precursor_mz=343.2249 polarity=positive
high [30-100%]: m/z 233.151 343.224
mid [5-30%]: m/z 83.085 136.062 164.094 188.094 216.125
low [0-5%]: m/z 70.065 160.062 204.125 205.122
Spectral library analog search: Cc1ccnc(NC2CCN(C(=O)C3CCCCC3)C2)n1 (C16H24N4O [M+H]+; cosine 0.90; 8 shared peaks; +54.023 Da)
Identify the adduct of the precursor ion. [M+H]+
Mass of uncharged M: 342.2168
Formulas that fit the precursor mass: C10H28ClFN10 (+1.5 ppm), C18H26N6O (+2.4 ppm), C17H31ClN4O (-3.0 ppm), C15H32F2N2O2S (+6.9 ppm); 25 CHNOPSFCl formulas within 10 ppm
Predicted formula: C18H26N6O
Diagnostic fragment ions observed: 136.062 = protonated adenine, 70.065 = pyrrolinium (proline/pyrrolidine immonium)
Please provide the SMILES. CCn1cnc2c(NC3CCN(C(=O)C4CCCCC4)C3)ncnc21
Which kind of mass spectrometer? Bruker timsTOF Pro 2
Energy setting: 20/40/60 eV combined
Collision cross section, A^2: 186.0
